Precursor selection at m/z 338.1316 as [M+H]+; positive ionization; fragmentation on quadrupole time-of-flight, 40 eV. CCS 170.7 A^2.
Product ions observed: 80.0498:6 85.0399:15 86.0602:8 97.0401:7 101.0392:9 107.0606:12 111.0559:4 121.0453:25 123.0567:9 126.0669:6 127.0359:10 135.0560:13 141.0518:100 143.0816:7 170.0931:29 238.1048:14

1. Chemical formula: C16H17F2N3O3
2. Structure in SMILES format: Fc1ccc(F)cc1CCC(=O)NC1COCC1Oc1cn[nH]c1
